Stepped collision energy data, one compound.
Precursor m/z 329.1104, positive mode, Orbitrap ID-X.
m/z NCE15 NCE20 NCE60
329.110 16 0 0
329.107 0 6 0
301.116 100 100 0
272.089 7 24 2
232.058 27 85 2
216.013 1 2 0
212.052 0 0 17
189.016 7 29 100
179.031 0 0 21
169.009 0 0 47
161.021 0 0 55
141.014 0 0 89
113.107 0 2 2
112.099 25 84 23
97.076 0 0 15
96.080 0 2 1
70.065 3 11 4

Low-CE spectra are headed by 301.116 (C14H16F3N2O2+); high-CE spectra are headed by 189.016 (C8H4F3O2+).
Ion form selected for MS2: [M+H]+. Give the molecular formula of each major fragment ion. 301.116 C14H16F3N2O2+; 272.089 C13H13F3NO2+; 232.058 C10H9F3NO2+; 212.052 C10H8F2NO2+; 189.016 C8H4F3O2+; 169.009 C8H3F2O2+; 161.021 C7H4F3O+; 141.014 C7H3F2O+. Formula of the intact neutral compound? C15H15F3N2O3. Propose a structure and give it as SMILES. O=C(c1cc(O)ccc1C(F)(F)F)N1CCN(C2CC2)C(=O)C1.
